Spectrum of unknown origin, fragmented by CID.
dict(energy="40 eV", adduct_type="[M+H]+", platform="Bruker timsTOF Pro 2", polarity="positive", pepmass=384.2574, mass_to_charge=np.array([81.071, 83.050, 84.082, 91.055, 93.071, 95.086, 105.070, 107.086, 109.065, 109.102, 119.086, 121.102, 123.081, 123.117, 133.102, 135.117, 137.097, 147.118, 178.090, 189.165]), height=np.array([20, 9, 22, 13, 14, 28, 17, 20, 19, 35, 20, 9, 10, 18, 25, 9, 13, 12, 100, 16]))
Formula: C21H37NO3S
Smiles: CCC(C)(C)C1CCC2(CC1)CC2C(=O)N1CCC(S(=O)(=O)CC)CC1
